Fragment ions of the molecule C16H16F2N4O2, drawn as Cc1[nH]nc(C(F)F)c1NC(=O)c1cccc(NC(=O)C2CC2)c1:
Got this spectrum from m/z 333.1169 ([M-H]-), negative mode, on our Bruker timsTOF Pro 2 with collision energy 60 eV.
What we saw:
90.036 11
117.046 7
128.038 28
131.038 71
132.045 100
134.036 12
155.048 5
156.033 9
157.041 18
158.025 35
183.044 9
184.041 11
184.051 8
196.076 6
197.061 9
198.066 9
200.072 70
223.062 16
224.070 9
225.077 22
